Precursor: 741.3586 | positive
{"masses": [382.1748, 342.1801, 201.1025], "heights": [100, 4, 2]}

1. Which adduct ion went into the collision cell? [2M+Na]+
2. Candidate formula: C19H25N3O4
3. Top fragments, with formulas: 382.1748 C19H25N3NaO4+; 342.1801 C19H24N3O3+
4. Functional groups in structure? amide, methoxy, benzene ring, pyrrolidine
5. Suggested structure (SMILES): CNC(=O)C1(COC)CCCN1C(=O)c1ccc2c(c1)CCN2C(C)=O
6. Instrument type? Bruker timsTOF Pro 2
7. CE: 60 eV
8. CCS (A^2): 268.4
